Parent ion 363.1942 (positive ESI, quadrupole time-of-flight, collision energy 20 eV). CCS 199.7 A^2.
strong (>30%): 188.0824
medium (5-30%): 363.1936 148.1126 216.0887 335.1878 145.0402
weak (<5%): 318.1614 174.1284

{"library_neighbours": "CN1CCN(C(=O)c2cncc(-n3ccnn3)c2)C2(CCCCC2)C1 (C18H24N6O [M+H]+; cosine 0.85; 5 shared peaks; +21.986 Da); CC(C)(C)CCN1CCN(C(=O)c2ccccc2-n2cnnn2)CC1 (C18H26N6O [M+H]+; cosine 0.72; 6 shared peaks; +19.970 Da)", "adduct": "[M+H]+", "candidate_formulas": "C18H31ClO5 (+2.5 ppm), C20H22N6O (+3.9 ppm), C17H28F2N2O2S (+8.2 ppm), C16H30F4O2S (-9.2 ppm); 56 CHNOPSFCl formulas within 10 ppm", "formula": "C20H22N6O", "precursor_ion": "C20H23N6O+", "fragments": "216.0887 C10H10N5O+, 188.0824 C10H10N3O+, 148.1126 C10H14N+, 145.0402 C8H5N2O+", "smiles": "c1cc(C2CNCCN2C(=O)c2cncc(-n3ccnn3)c2)ccc1CC", "name": "2-(4-ethylphenyl)-1-[5-(1H-1,2,3-triazol-1-yl)pyridine-3-carbonyl]piperazine"}
